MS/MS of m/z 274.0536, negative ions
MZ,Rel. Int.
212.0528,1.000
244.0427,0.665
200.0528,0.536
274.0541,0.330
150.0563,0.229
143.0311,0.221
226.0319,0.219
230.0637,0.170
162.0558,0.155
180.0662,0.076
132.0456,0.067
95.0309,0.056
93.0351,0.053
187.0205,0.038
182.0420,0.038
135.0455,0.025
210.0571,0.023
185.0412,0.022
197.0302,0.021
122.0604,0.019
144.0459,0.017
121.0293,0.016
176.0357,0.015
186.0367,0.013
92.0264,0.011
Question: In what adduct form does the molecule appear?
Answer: [M-H]-
Question: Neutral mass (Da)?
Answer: 275.0605
Question: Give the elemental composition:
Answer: C11H11F2NO5
Question: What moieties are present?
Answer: carboxylic acid, amide, alcohol, benzene ring
Question: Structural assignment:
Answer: OCC(NC(=O)c1cccc(OC(F)F)c1)C(=O)O
Question: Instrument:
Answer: Bruker timsTOF Pro 2
Question: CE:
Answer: stepped 20/40/60 eV
Question: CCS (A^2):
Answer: 160.4
